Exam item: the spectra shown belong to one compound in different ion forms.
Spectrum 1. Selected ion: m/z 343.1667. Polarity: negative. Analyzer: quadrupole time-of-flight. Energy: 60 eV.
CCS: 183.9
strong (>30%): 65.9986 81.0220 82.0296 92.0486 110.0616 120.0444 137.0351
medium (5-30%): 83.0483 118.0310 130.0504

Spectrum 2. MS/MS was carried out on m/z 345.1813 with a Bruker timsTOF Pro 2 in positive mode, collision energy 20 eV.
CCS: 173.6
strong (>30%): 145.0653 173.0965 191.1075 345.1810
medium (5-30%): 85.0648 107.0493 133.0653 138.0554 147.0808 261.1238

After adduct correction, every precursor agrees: 344.1740 from 343.1667 as [M-H]-; 344.1740 from 345.1813 as [M+H]+.
{"formula": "C19H24N2O4", "fragments": "from the [M-H]- precursor, 137.0351 C6H5N2O2-; 120.0444 C7H6NO-; 110.0616 C6H8NO-; 82.0296 C4H4NO-; 81.0220 C4H3NO-", "smiles": "CCc1noc(C)c1C(=O)NCc1cccc(OCC2CCCO2)c1"}
